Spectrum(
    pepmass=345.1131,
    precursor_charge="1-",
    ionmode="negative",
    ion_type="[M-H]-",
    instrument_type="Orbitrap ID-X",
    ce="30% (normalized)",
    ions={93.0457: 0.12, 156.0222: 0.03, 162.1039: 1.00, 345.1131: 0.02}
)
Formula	C17H19ClN4O2
Precursor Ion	C17H18ClN4O2-
Smiles	COc1cc(NC(=O)N2CCN(c3ccncc3)CC2)ccc1Cl
